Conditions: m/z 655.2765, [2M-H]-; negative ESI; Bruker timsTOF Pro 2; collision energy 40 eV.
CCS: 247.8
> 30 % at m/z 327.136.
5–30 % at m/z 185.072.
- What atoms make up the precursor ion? C36H39N4O8-
- Which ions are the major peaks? 327.136 C18H19N2O4-; 185.072 C11H9N2O-
- Molecular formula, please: C18H20N2O4
- Molecular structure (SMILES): Cc1ccc2cc(C(=O)NC3(CC(=O)O)CCOCC3)ccc2n1
